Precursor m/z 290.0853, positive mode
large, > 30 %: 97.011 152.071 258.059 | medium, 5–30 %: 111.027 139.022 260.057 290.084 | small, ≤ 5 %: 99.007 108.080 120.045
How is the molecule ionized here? [M+H]+. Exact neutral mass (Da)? 289.0773. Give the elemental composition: C15H15NO3S. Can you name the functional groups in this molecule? ester; amide; methoxy; benzene ring; thiophene. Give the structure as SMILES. COC(=O)c1cccc(NC(=O)CCc2cccs2)c1. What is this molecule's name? methyl 3-[3-(thiophen-2-yl)propanamido]benzoate. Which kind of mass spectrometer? Bruker timsTOF Pro 2. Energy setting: 20 eV. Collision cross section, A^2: 167.1.
